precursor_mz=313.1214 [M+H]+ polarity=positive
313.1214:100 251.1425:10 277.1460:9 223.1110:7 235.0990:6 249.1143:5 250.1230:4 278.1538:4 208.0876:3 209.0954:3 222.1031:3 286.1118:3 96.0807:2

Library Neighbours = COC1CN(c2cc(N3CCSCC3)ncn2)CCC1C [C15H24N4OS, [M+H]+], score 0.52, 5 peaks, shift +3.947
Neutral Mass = 312.1142
Candidate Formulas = C17H17ClN4 (-0.2 ppm), C9H18ClF5N4 (+0.3 ppm), C8H21N6O3PS (+2.5 ppm), C13H18FN4O2P (-3.3 ppm), C14H18ClFN4O (-3.8 ppm); 25 CHNOPSFCl formulas within 5 ppm
Formula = C17H17ClN4
Fragments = 278.1538 C17H18N4+; 277.1460 C17H17N4+; 250.1230 C15H14N4+; 249.1143 C15H13N4+; 208.0876 C13H10N3+
Neutral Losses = Cl (a chlorine radical) to 278.1538; ClH (hydrogen chloride) to 277.1460
Smiles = Cc1cc(N2CCCC2)n2ncc(-c3ccccc3Cl)c2n1
Instrument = Orbitrap ID-X
Collision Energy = stepped or merged NCE 20/60
